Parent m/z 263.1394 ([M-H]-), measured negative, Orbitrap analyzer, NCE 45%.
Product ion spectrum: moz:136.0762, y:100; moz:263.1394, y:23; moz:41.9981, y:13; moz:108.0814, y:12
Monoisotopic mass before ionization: 264.1474. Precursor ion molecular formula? C14H19N2O3-. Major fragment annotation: 136.0762 C8H10NO-, 108.0814 C7H10N-, 41.9981 CNO-. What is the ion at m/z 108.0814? C7H10N-. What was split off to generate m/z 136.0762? C6H9NO2. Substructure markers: 41.9981 = cyanate. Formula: C14H20N2O3. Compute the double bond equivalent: 6. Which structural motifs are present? amide, pyridine. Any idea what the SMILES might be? CC(C)c1cc(C(=O)NC2(C)CCOC2)cc(=O)[nH]1.
